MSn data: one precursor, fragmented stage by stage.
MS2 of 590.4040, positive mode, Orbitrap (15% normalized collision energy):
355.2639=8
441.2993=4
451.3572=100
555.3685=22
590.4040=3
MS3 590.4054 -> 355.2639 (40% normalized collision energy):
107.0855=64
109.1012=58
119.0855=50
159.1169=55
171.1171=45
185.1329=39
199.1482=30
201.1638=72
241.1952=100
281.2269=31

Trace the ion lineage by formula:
C34H56NO7+ -(C10H21NO5)-> C24H35O2+
Q: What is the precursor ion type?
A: [M+NH4]+
Q: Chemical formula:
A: C34H52O7
Q: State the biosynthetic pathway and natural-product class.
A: Terpenoids; Triterpenoids; Lanostane, Tirucallane and Euphane triterpenoids
Q: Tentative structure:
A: C=C(CCC(C)C1CCC2(C)C3=C(CC(O)C12C)C1(C)CCC(OC(=O)CC(=O)O)C(C)(C)C1CC3)C(C)C(=O)O
